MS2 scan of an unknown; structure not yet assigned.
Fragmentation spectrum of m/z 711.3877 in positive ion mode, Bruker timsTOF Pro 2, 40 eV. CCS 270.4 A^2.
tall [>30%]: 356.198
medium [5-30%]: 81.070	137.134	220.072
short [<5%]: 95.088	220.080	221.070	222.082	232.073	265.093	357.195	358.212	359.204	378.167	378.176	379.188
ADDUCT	[2M+H]+
NEUTRAL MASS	355.1896
PRECURSOR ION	C40H51N6O6+
FRAGMENTS	356.198 C20H26N3O3+, 220.072 C10H10N3O3+, 81.070 C6H9+
FORMULA	C20H25N3O3
RDBE	10
GROUPS	amide, benzene ring, piperidine
SMILES	C(=O)(COc1nnc(-c2ccccc2)o1)N1CCC(C)C2CCCCC21
